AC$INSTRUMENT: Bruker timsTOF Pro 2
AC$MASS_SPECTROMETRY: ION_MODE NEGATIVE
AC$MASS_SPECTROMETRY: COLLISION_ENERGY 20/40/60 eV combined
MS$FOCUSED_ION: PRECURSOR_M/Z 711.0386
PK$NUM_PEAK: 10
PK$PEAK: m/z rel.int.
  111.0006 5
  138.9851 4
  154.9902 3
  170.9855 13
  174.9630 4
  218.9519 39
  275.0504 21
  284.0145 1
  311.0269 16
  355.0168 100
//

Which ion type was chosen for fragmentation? [2M-H]-. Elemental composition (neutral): C14H13ClN2O5S. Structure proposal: o1nc(C)c(NS(=O)(=O)c2ccc(C(=O)O)c(Cl)c2)c1C1CC1.
